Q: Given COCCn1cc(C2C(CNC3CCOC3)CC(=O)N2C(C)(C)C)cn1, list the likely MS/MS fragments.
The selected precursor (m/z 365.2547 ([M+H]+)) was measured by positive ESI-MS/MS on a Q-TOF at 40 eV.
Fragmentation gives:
strong (>30%): 266.187 210.124 165.103 161.071
medium (5-30%): 193.098 234.160 133.076 139.087
Ion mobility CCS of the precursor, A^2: 189.6
